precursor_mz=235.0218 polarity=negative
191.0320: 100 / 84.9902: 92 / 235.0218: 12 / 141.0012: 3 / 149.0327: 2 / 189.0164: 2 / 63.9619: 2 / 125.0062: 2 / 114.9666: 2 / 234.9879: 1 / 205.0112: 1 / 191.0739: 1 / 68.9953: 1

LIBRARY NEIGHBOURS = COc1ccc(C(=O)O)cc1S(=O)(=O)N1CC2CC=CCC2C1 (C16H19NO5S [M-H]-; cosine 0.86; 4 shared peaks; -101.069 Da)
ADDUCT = [M-H]-
CANDIDATE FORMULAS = C5H6F2N6OS (-0.5 ppm), C7H4N6O4 (-1.4 ppm), C9H7F3O4 (-2.4 ppm), C12H6F2O3 (+2.4 ppm); 13 CHNOPSFCl formulas within 5 ppm
FORMULA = C9H7F3O4
FRAGMENTS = 191.0320 C8H6F3O2-, 84.9902 CF3O-
GROUPS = carboxylic acid; alcohol; benzene ring; trifluoromethyl
SMILES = O=C(O)C(O)c1cccc(OC(F)(F)F)c1
INSTRUMENT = Orbitrap ID-X
COLLISION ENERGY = merged NCE 15/20/60
